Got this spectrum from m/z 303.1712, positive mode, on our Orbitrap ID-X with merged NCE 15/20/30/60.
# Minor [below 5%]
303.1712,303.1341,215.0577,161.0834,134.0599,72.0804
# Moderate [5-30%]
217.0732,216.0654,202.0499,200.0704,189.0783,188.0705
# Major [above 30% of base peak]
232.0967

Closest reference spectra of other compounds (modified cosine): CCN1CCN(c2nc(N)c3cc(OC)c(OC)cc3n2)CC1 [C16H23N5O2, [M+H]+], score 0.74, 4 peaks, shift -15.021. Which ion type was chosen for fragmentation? [M+H]+. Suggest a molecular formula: C17H22N2O3. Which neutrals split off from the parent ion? C4H9N (pyrrolidine) to 232.0967. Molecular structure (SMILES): C1CCCN1Cc1c(C)[nH]c2c(OC)ccc(OC)c2c1=O.
